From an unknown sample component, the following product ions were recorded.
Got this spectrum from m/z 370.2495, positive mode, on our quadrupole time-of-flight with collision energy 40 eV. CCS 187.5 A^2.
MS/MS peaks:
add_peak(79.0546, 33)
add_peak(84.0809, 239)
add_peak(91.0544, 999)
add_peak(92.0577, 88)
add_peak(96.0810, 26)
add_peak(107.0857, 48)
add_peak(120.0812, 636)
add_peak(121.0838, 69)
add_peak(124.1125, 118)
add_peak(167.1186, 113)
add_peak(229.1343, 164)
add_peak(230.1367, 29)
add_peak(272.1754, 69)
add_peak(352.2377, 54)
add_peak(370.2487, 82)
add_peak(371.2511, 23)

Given [M+H]+, one obtains M = 370.2495 - 1.0073 = 369.2422 Da.
32 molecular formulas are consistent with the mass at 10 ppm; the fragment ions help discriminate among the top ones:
C22H31N3O2 +1.6 ppm, 96%
C20H36NO3P -2.9 ppm, 88%
C17H32ClN7 +3.9 ppm, 88%
C15H28FN9O +5.8 ppm, 92%
C18H27N9 +8.9 ppm, 90%
C22H31N3O2 accounts for the largest share of fragment intensity and is selected (+1.6 ppm, RDBE 9).
Consistent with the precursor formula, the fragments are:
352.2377 C22H30N3O+, loss of water (H2O)
272.1754 C16H22N3O+, loss of C6H10O
229.1343 C14H17N2O+, loss of C8H15NO
167.1186 C9H15N2O+, loss of C13H17NO
124.1125 C8H14N+, loss of C14H18N2O2
120.0812 C8H10N+, loss of C14H22N2O2
107.0857 C8H11+, loss of C14H21N3O2
91.0544 C7H7+, loss of C15H25N3O2; benzyl/tropylium
84.0809 C5H10N+, loss of C17H22N2O2; tetrahydropyridinium (piperidine type)
Assign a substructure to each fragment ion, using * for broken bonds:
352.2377 *C1(C)CC2CC1CC2NC(=O)NC1C2CCC1N(Cc1ccccc1)C2
272.1754 *CC(*)NC(=O)NC1C2CCC1N(Cc1ccccc1)C2
229.1343 *C(=O)NC1C2CCC1N(Cc1ccccc1)C2
167.1186 *NC(=O)NC1CC2CC1CC2(*)C
Identified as CC1(O)CC2CC1CC2NC(=O)NC1C2CCC1N(Cc1ccccc1)C2 (molecular formula C22H31N3O2).
